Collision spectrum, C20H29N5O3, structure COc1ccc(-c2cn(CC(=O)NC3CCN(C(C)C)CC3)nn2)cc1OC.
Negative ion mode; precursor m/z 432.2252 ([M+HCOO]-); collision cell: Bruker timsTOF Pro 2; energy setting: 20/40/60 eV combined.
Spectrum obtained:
# S (above 30% of base peak)
328.1675	343.1903	386.2204
# M (5-30%)
146.0246	159.0329	160.0403	161.0481	174.0555	175.0639	300.1347	358.2135
# W (below 5%)
146.0358	161.0605
